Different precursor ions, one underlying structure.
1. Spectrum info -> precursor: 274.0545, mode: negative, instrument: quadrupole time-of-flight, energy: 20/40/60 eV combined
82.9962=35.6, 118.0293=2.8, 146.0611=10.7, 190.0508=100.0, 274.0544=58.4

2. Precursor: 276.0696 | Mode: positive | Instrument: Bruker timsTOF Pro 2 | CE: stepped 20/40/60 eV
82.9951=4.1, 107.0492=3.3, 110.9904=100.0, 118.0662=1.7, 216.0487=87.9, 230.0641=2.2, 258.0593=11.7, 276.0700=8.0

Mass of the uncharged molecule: 275.0618 from 274.0545 as [M-H]-, 275.0623 from 276.0696 as [M+H]+.
Formula: C14H13NO3S
Fragments: from the [M-H]- precursor, 190.0508 C10H8NO3-; 146.0611 C9H8NO-; 82.9962 C4H3S-
Smiles: O=C(O)CCc1ccc(NC(=O)c2cccs2)cc1
